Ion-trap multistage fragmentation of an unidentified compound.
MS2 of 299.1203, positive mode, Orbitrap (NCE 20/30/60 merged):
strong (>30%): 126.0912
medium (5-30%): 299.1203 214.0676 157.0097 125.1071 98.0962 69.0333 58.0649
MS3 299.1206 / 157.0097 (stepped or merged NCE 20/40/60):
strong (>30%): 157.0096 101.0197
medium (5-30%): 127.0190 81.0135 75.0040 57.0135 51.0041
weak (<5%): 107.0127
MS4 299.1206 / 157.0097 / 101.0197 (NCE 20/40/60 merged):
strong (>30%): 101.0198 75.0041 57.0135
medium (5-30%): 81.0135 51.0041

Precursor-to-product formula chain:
C14H17F2N2O3+, minus C7H14N2O gives C7H3F2O2+, minus C2O2 gives C5H3F2+
adduct: [M+H]+
formula: C14H16F2N2O3
smiles: CC(CN1CCCC1=O)NC(=O)c1c(F)ccc(O)c1F
name: 2,6-difluoro-3-hydroxy-N-[1-(2-oxopyrrolidin-1-yl)propan-2-yl]benzamide
